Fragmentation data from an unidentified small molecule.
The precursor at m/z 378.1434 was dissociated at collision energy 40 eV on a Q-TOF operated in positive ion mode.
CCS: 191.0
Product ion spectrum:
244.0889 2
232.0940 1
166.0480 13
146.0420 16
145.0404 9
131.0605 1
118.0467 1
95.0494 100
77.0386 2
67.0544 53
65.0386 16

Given [M+H]+, one obtains M = 378.1434 - 1.0073 = 377.1361 Da.
104 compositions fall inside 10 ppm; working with C19H18F3N3O2 (+2.7 ppm; RDBE 11).
Interpreting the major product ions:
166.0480 C6H7F3NO+, loss of C13H12N2O
95.0494 C6H7O+, loss of C13H12F3N3O
67.0544 C5H7+, loss of C14H12F3N3O2
65.0386 C5H5+, loss of C14H14F3N3O2
Substructures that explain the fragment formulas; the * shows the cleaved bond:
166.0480 *C(=O)N1CCC(*)(C(F)(F)F)C1
95.0494 *C(=O)C#CC(C)C
67.0544 *C#CC(C)C
65.0386 *C#CC(C)C
Candidate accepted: CC(C)C#CC(=O)N1CCC(c2nc(-c3ccccc3)no2)(C(F)(F)F)C1, C19H18F3N3O2.
